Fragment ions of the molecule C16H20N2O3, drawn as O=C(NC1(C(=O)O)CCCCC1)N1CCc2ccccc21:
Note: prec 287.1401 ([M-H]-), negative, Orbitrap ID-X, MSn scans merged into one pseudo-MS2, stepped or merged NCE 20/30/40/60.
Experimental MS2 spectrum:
peak_mz	RA
41.998	83
52.019	9
96.082	9
116.051	100
118.066	59
125.061	80
168.066	55
287.140	12
